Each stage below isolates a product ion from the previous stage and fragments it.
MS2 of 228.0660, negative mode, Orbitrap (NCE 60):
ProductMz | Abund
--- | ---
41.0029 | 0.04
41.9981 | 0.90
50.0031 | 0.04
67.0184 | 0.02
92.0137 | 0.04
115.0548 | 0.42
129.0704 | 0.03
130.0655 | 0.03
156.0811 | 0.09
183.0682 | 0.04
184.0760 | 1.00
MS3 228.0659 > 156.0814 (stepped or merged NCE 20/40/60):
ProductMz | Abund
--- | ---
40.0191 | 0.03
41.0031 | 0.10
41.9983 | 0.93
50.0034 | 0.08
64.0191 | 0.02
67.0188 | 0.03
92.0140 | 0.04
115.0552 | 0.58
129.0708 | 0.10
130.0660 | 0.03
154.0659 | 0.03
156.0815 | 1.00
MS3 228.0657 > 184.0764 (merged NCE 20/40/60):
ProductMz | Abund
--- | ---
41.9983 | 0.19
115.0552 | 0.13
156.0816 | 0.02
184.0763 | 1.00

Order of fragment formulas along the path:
C13H10NO3- -(C2O3)-> C11H10N-
C13H10NO3- -(CO2)-> C12H10NO-
1. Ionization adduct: [M-H]-
2. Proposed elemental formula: C13H11NO3
3. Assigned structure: Cc1cccc(-c2ccc(C(=O)O)c(=O)[nH]2)c1
